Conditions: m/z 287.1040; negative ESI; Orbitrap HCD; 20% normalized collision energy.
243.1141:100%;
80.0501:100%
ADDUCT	[M-H]-
NEUTRAL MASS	288.1110
FORMULA	C15H16N2O4
PRECURSOR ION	C15H15N2O4-
FRAGMENTS	243.1141 C14H15N2O2-, 80.0501 C5H6N-
NEUTRAL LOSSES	CO2 (carbon dioxide) to 243.1141
RDBE	9
SMILES	COc1ccc(C(NC(=O)c2c[nH]cc2C)C(=O)O)cc1
